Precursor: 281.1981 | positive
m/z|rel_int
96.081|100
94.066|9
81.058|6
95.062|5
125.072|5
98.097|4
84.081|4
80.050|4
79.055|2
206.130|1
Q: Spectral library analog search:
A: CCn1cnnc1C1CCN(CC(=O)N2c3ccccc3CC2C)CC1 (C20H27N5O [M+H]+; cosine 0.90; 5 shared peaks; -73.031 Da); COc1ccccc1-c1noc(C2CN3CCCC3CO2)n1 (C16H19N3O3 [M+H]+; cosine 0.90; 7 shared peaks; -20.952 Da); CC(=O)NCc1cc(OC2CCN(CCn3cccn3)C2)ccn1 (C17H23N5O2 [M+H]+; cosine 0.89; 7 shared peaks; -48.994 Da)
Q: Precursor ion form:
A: [M+H]+
Q: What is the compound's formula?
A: C14H24N4O2
Q: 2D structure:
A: N(C)(C(=O)C(OC)c1cnn(C)c1)C1CCN(C)CC1
Q: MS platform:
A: Bruker timsTOF Pro 2
Q: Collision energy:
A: 40 eV
Q: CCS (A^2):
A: 167.7
